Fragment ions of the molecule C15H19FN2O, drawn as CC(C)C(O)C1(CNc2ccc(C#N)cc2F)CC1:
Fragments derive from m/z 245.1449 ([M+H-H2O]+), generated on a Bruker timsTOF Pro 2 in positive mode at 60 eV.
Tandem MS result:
75.0234 / 29, 77.0395 / 25, 79.0553 / 45, 91.0542 / 15, 100.0188 / 25, 102.0344 / 100, 120.0251 / 26, 134.0404 / 14, 149.0517 / 30, 153.0454 / 15, 160.0430 / 16, 173.0521 / 29
